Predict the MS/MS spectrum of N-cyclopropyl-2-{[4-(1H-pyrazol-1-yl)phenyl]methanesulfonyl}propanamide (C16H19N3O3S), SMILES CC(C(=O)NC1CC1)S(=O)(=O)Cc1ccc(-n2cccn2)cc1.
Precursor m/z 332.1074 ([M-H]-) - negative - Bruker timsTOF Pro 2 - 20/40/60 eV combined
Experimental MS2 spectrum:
High (30-100%): [332.108 [C16H18N3O3S-], 185.108, 175.031]
Mid (5-30%): [268.146, 157.020 [C6H7NO2S-], 128.989 [C4H3NO2S-], 63.964 [O2S-]]
Low (0-5%): [157.079 [C10H9N2-]]
